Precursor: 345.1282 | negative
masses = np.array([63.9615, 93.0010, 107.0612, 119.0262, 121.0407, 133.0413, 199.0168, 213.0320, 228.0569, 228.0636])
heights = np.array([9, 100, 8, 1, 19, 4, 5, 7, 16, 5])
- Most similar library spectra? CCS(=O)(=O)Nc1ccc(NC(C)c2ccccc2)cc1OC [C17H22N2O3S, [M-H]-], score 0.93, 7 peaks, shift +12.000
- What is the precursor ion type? [M-H]-
- Neutral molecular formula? C18H22N2O3S
- In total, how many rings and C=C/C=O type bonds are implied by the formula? 9
- Inferred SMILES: CCS(=O)(=O)Nc1ccc(NC2CCc3ccccc32)cc1OC
- MS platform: Bruker timsTOF Pro 2
- Which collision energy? 40 eV
- CCS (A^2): 190.6
